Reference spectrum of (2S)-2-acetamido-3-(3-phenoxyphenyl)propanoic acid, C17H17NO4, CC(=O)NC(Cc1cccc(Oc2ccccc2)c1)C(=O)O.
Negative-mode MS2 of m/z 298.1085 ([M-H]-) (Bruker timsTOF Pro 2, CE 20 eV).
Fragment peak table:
strong (>30%): 183.0814 [C13H11O-] 239.0711 [C15H11O3-] 256.0980 [C15H14NO3-] 298.1082 [C17H16NO4-]
medium (5-30%): 195.0815 [C14H11O-] 254.1178 [C16H16NO2-]
weak (<5%): 93.0344 [C6H5O-]
Collision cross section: 244.3
